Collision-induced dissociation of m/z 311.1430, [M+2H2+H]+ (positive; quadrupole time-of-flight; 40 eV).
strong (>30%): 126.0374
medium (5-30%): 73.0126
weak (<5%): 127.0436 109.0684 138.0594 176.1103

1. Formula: C15H18N2O3S
2. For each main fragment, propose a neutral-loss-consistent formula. 126.0374 C6H8NS+
3. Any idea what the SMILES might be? CCOc1ccc(C(=O)NC(CO)Cc2cncs2)cc1
